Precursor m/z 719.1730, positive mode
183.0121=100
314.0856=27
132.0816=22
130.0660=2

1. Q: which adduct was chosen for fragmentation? [2M+H]+
2. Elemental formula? C18H17NO5S
3. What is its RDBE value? 11
4. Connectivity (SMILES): CS(=O)(=O)c1cccc(C(=O)N2Cc3ccccc3CC2C(=O)O)c1
5. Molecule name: 2-(3-methanesulfonylbenzoyl)-1,2,3,4-tetrahydroisoquinoline-3-carboxylic acid
6. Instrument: Bruker timsTOF Pro 2
7. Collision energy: 60 eV
8. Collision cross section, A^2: 255.4
